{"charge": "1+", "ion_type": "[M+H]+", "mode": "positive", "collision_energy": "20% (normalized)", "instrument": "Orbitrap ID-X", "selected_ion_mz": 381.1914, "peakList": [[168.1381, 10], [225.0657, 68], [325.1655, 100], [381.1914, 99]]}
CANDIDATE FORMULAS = C18H28ClF3N2O (-0.3 ppm), C15H25N8O2P (+0.8 ppm), C21H24N4O3 (-1.9 ppm), C14H24N10OS (-3.7 ppm), C19H23F3N4O (+4.5 ppm); 35 CHNOPSFCl formulas within 5 ppm
FORMULA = C21H24N4O3
FRAGMENTS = 325.1655 C18H21N4O2+, 225.0657 C13H9N2O2+
SMILES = C1CN(C(=O)CC)CCN(C(=O)c2cccc(NC(=O)c3cccnc3)c2)C1
